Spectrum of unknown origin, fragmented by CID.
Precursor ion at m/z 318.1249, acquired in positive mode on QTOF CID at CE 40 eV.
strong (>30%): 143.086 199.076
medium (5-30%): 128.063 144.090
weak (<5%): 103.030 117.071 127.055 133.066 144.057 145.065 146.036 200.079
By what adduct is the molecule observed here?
[M+H]+
Interpreted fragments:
199.076 C13H11O2+; 143.086 C11H11+; 128.063 C10H8+; 117.071 C9H9+; 103.030 C6H3N2+
Which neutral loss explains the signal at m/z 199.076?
C6H5N3
What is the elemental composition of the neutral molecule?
C19H15N3O2
Propose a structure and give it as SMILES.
CCc1ccc(-c2ccc(C(=O)Nc3ccc(C#N)cn3)o2)cc1
